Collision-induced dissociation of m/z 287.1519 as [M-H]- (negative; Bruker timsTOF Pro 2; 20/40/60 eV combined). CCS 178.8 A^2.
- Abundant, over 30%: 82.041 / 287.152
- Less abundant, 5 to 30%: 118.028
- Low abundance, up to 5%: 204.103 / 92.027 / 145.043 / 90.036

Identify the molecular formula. C15H20N4O2
Notes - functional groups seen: amide, benzene ring
Putative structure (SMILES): CC(C)Oc1ccc(C(C)NC(=O)c2cnnn2C)cc1
